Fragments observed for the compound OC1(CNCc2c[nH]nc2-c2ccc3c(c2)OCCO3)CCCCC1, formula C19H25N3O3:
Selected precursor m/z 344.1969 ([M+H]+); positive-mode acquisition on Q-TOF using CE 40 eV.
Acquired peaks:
215.0824 100 C12H11N2O2+
198.0558 4 C12H8NO2+
188.0718 13
187.0517 4 C10H7N2O2+
159.0566 9 C9H7N2O+
Collision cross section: 181.7
